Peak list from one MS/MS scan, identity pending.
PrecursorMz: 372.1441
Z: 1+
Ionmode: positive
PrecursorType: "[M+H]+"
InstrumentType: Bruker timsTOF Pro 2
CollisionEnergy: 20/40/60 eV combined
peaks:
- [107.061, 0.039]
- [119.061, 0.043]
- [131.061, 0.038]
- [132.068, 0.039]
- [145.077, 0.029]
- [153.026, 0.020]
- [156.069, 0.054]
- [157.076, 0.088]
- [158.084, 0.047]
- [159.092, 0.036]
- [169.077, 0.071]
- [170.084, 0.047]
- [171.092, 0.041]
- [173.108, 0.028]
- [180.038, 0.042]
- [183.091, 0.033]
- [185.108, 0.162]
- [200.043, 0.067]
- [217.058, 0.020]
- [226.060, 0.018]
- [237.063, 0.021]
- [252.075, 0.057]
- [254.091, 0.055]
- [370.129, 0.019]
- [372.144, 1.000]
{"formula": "C19H16F3N5", "smiles": "N#Cc1ccc(C(F)(F)F)nc1N1CCC(c2nc3ccccc3[nH]2)CC1"}
